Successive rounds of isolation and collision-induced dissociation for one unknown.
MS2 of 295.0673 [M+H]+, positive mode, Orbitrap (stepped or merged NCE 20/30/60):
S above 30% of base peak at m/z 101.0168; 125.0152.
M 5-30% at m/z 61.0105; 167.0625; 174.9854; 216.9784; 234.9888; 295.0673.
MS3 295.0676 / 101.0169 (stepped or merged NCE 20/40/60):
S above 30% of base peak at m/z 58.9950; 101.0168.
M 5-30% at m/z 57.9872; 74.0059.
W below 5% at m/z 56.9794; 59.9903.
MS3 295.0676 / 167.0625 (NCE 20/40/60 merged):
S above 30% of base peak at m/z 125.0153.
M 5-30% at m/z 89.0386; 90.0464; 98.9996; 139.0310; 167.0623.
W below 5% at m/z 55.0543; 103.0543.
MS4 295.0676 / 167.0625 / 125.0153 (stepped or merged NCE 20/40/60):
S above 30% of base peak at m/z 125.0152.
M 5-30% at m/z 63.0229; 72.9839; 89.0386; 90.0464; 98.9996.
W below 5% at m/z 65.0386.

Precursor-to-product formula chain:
C14H16ClN2OS+, minus C11H11ClO gives C3H5N2S+
C14H16ClN2OS+, minus C4H4N2OS gives C10H12Cl+, minus C3H6 gives C7H6Cl+
Question: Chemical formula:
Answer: C14H15ClN2OS
Question: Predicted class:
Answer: Benzenoids > Benzene and substituted derivatives > Phenylacetamides
Question: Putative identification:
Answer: 4-CMTB
Question: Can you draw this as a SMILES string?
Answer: CC(C)C(C(=O)Nc1nccs1)c1ccc(Cl)cc1
